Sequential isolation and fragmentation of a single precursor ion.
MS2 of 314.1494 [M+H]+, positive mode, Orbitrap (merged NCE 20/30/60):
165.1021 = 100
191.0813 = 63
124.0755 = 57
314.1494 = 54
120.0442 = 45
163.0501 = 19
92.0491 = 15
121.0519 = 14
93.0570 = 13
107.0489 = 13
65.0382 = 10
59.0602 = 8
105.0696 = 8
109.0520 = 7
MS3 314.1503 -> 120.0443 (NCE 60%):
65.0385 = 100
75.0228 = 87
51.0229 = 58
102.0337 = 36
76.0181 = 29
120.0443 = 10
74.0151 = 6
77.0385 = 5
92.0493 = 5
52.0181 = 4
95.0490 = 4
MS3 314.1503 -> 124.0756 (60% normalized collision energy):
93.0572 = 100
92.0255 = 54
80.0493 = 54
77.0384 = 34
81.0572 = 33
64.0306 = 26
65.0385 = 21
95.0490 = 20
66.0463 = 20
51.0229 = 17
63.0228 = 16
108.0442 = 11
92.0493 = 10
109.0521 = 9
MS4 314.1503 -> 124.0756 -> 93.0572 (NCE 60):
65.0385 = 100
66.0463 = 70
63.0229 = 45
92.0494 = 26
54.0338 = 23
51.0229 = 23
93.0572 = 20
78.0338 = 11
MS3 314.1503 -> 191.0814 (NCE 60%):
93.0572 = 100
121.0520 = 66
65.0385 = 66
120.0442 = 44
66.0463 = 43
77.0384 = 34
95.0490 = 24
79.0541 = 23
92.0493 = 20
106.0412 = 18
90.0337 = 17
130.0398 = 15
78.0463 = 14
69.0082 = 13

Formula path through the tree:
C17H20N3O3+ -(C10H14N2O2)-> C7H6NO+
C17H20N3O3+ -(C10H10N2O2)-> C7H10NO+ -(CH3O)-> C6H7N+
C17H20N3O3+ -(C7H9NO)-> C10H11N2O2+
What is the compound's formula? C17H19N3O3
Deduced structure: CCOc1ccccc1C=NNC(=O)Nc1ccc(OC)cc1
